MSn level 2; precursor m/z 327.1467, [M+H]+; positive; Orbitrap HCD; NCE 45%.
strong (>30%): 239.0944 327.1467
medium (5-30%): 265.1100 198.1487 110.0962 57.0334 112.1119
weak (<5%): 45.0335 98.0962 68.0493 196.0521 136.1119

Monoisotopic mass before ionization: 326.1397. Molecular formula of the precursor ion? C16H24ClN2O3+. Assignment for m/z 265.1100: C14H18ClN2O+. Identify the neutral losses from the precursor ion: C4H8O2 (C4H8O2) to 239.0944. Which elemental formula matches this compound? C16H23ClN2O3. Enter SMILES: Clc1cnccc1OCC1CCN(CC2COCCO2)CC1.
